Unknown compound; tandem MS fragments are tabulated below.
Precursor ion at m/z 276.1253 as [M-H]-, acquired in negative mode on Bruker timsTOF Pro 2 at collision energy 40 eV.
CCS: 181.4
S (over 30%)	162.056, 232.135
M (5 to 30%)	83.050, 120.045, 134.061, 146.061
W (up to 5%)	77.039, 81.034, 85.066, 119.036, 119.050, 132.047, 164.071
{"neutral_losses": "CO2 (carbon dioxide) to 232.135", "formula": "C15H19NO4", "smiles": "O=C(O)c1ccc(C(=O)NCCOC2CCCC2)cc1"}
